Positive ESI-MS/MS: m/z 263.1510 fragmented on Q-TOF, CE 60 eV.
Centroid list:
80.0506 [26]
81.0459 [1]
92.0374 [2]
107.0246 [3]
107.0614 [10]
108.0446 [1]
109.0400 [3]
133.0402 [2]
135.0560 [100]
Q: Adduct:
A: [M+H]+
Q: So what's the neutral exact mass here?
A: 262.1430
Q: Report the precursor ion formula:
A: C13H19N4O2+
Q: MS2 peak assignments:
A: 135.0560 C7H7N2O+, 109.0400 C5H5N2O+, 107.0614 C6H7N2+, 107.0246 C5H3N2O+, 80.0506 C5H6N+
Q: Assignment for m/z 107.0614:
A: C6H7N2+
Q: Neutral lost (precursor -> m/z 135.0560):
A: C6H12N2O
Q: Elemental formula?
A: C13H18N4O2
Q: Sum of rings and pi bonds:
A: 7
Q: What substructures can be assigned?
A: amide, pyrazole
Q: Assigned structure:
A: CCC(=O)N1CCN(C(=O)c2cnn3c2CCC3)C1
Q: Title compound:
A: 1-(3-{4H,5H,6H-pyrrolo[1,2-b]pyrazole-3-carbonyl}imidazolidin-1-yl)propan-1-one
